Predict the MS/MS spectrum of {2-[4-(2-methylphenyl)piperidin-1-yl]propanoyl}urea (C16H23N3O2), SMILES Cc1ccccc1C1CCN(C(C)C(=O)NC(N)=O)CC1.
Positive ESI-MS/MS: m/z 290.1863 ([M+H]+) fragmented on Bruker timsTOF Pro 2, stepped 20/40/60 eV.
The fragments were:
84.082 / 142, 105.071 / 71, 115.055 / 92, 117.071 / 191, 145.102 / 53, 202.160 / 1000, 247.181 / 362, 273.161 / 442, 290.187 / 82
Ion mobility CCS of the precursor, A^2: 173.0
